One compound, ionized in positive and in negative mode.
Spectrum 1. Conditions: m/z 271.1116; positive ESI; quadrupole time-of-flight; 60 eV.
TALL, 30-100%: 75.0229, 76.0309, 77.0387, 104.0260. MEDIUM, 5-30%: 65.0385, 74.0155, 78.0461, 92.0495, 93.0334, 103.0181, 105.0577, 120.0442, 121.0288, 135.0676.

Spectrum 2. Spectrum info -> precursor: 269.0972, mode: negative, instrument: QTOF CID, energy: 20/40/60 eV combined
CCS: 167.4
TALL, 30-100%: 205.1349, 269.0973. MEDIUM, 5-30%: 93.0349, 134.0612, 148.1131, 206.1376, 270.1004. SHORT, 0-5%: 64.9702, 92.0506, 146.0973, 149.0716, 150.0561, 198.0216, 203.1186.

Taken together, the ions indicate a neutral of 270.1043 from 271.1116 as [M+H]+, 270.1045 from 269.0972 as [M-H]-.
From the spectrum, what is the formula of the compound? C12H18N2O3S. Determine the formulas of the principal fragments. from the [M+H]+ precursor, 104.0260 C7H4O+; 92.0495 C6H6N+; 77.0387 C6H5+; 76.0309 C6H4+; 75.0229 C6H3+. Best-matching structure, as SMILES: c1cc(S(=O)(=O)NCC(C)C)ccc1C(=O)NC. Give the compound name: N-methyl-4-[(2-methylpropyl)sulfamoyl]benzamide.
